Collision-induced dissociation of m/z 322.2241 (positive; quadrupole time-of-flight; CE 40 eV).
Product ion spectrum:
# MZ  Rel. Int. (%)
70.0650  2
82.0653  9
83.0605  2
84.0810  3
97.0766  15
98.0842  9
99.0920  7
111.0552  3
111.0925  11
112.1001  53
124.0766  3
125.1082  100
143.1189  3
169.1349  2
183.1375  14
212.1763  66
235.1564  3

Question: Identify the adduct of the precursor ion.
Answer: [M+H]+
Question: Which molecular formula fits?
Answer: C16H27N5O2
Question: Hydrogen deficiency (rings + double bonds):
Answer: 6
Question: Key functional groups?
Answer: amide; phenol; tertiary amine; piperazine; pyrimidine
Question: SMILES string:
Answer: n1c(C)cc(O)nc1C(C)N1CCN(CC(=O)NC(C)C)CC1
Question: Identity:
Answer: 2-{4-[1-(4-hydroxy-6-methylpyrimidin-2-yl)ethyl]piperazin-1-yl}-N-(propan-2-yl)acetamide
